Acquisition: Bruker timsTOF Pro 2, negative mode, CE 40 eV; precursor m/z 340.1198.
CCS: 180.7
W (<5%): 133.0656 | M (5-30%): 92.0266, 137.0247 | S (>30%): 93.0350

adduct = [M-H]-
neutral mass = 341.1263
fragments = 137.0247 C7H5O3-, 93.0350 C6H5O-, 92.0266 C6H4O-
formula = C19H19NO5
groups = carboxylic acid; amide; benzene ring
smiles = O=C(O)c1ccc(OCCNC(=O)C2COc3ccccc3C2)cc1
